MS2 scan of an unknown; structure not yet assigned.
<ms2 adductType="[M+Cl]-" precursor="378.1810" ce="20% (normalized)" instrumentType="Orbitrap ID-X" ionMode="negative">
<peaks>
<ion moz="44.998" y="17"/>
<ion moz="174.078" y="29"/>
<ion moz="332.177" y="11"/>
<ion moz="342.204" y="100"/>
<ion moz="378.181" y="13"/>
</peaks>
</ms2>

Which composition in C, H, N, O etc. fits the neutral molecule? C17H25N7O
Propose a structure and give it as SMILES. Cc1nnnn1-c1cccc(NC(=O)NCCN2CCC(C)CC2)c1
